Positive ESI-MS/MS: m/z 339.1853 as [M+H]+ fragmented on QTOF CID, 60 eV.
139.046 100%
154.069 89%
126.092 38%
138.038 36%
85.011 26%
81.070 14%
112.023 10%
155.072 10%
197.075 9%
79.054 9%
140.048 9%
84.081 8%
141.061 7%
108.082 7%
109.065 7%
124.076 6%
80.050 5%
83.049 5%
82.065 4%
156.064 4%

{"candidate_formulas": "C16H26N4O2S (+1.1 ppm), C15H31ClN2O2S (-4.3 ppm), C16H31FO2S2 (+9.1 ppm); 35 CHNOPSFCl formulas within 10 ppm", "formula": "C16H26N4O2S", "fragments": "197.075 C9H13N2OS+, 154.069 C8H12NS+, 139.046 C7H9NS+, 138.038 C7H8NS+, 126.092 C7H12NO+, 112.023 C5H6NS+, 81.070 C6H9+, 79.054 C6H7+", "diagnostic_ions": "84.081 = tetrahydropyridinium (piperidine type)", "name": "3-(carbamoylmethyl)-N-{2-[2-(propan-2-yl)-1,3-thiazol-4-yl]ethyl}piperidine-1-carboxamide", "smiles": "CC(C)c1nc(CCNC(=O)N2CCCC(CC(N)=O)C2)cs1"}
